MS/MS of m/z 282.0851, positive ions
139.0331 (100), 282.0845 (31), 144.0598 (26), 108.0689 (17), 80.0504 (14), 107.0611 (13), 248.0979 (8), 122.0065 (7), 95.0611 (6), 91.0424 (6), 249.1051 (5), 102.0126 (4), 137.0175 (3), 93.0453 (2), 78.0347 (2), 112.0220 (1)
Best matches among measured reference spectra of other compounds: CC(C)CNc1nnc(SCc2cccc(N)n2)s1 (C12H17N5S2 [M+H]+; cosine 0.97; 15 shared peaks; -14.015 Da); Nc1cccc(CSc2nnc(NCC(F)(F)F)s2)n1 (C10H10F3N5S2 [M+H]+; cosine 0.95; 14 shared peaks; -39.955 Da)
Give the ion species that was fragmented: [M+H]+
State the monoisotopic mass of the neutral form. 281.0769
Possible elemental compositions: C8H16FN5OS2 (-0.7 ppm), C15H14ClF2N (-1.6 ppm), C12H21Cl2NS (+2.3 ppm), C11H15N5S2 (+3.3 ppm), C13H16ClN3S (+8.8 ppm); 31 CHNOPSFCl formulas within 10 ppm
What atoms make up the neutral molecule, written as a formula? C11H15N5S2
Enter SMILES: CCCNc1nnc(SCc2cccc(N)n2)s1
Instrument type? Bruker timsTOF Pro 2
Collision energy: stepped 20/40/60 eV
CCS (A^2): 163.9
